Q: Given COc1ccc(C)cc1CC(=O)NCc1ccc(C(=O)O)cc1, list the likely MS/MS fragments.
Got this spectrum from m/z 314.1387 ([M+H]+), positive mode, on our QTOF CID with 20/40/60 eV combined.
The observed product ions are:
strong (>30%): 105.070 [C8H9+] 107.049 [C7H7O+] 135.044 [C8H7O2+] 135.081 [C9H11O+]
medium (5-30%): 77.039 [C6H5+] 79.054 [C6H7+] 103.054 [C8H7+] 152.071 [C8H10NO2+]
